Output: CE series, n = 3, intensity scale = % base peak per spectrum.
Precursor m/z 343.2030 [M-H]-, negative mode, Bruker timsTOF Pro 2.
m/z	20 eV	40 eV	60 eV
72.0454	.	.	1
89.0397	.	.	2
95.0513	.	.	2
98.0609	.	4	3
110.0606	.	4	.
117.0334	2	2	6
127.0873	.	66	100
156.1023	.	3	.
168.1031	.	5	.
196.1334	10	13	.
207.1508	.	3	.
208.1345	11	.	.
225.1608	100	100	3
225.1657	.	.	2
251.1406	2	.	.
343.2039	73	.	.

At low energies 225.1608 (C12H21N2O2-) dominates the spectrum; 127.0873 (C6H11N2O-) does so at high energies.
Question: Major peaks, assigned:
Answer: 225.1608 C12H21N2O2-; 208.1345 C12H18NO2-; 196.1334 C11H18NO2-; 127.0873 C6H11N2O-
Question: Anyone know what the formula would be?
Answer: C20H28N2O3
Question: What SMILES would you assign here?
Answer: O=C(NCC1CCCC1O)C1CCCN(C(=O)Cc2ccccc2)C1
